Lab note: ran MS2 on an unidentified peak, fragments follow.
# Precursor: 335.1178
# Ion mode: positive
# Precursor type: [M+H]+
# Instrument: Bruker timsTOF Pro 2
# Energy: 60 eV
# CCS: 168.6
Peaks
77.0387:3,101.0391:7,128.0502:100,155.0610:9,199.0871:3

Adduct [M+H]+ -> M = 335.1178 - 1.0073 = 334.1105 Da
Elemental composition C15H18N4O3S (+1.7 ppm, RDBE 9), picked from 78 formulas within 10 ppm.
Major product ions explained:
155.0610 C10H7N2+, loss of C5H12N2O3S
128.0502 C9H6N+, loss of C6H13N3O3S
These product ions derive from CNS(=O)(=O)N1CCN(C(=O)c2nccc3ccccc23)CC1, molecular formula C15H18N4O3S.
